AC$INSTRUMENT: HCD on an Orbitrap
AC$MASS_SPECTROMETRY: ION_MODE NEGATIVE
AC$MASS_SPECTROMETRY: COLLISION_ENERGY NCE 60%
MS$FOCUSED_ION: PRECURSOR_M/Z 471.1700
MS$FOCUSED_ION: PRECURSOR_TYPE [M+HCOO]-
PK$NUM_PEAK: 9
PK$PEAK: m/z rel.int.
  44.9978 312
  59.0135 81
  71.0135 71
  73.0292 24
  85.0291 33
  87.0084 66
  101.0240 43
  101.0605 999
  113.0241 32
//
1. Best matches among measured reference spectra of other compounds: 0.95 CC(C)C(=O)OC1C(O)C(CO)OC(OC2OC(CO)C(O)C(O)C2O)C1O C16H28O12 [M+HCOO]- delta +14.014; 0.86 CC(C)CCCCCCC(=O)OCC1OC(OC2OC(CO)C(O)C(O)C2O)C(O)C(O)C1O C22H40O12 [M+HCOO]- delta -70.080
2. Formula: C17H30O12
3. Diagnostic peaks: 113.0241 = hexuronic-acid or hexose ring fragment, 59.0135 = acetate or sugar cross-ring ion
4. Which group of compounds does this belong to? Acyltrehaloses
5. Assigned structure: C1(O)C(CO)OC(OC2OC(CO)C(O)C(O)C2O)C(OC(=O)C(C)CC)C1O
